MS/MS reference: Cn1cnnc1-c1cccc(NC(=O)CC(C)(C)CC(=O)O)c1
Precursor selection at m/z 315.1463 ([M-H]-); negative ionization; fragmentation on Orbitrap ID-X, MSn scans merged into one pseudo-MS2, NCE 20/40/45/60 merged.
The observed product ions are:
41.003 8 C2HO-
97.066 9 C6H9O-
103.043 6 C7H5N-
117.046 61
131.049 30
158.060 82 C8H6N4-
159.068 8 C8H7N4-
171.068 9 C9H7N4-
173.083 77 C9H9N4-
213.078 6 C11H9N4O-
271.156 100 C15H19N4O-
315.146 6 C16H19N4O3-
